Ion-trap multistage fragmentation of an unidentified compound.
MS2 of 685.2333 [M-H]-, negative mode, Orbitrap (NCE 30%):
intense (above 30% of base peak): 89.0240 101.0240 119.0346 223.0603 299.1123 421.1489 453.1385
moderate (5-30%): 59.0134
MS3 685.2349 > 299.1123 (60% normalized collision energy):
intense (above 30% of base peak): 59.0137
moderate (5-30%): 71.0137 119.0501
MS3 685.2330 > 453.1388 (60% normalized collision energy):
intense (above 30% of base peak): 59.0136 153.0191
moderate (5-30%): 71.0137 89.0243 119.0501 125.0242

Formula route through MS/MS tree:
C31H41O17- -(C17H22O10)-> C14H19O7-
C31H41O17- -(C10H16O6)-> C21H25O11-
- What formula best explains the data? C31H42O17
- Biosynthesis-based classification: Terpenoids / Monoterpenoids / Secoiridoid monoterpenoids
- Suggested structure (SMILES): CC=C1C(OC2OC(CO)C(O)C(O)C2O)OC=C(C(=O)OC)C1CC(=O)OCC1OC(OCCc2ccc(O)cc2)C(O)C(O)C1O
- Proper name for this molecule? Nuezhenide
